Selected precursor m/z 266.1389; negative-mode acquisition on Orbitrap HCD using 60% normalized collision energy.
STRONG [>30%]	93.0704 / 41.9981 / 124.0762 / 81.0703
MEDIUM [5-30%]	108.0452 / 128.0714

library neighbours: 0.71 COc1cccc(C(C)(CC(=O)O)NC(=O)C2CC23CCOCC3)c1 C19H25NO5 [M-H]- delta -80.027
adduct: [M-H]-
candidate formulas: C9H22ClN5O2 (-0.1 ppm), C7H18FN7O3 (+2.5 ppm), C14H21NO4 (-3.3 ppm); 6 CHNOPSFCl formulas within 5 ppm
formula: C14H21NO4
precursor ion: C14H20NO4-
fragments: 124.0762 C7H10NO-; 93.0704 C7H9-; 41.9981 CNO-
smiles: O=C(O)C1CCCN(C(=O)C2CC23CCOCC3)C1
